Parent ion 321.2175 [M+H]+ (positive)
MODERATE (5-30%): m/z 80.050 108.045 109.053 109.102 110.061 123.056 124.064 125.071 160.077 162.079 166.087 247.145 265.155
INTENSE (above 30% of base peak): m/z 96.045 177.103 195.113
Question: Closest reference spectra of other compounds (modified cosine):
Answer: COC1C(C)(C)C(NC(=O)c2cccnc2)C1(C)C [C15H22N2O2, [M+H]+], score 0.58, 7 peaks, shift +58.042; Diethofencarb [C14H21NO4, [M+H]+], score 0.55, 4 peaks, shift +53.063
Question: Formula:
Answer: C18H28N2O3
Question: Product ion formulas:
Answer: 195.113 C10H15N2O2+; 177.103 C10H13N2O+; 96.045 C5H6NO+
Question: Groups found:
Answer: secondary amine, pyridine
Question: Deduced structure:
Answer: CC1(C)CC(NCc2ccnc(OC3CCOC3)c2)C(C)(C)O1
Question: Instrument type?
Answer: Bruker timsTOF Pro 2
Question: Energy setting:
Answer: 40 eV
Question: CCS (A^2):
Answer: 186.9
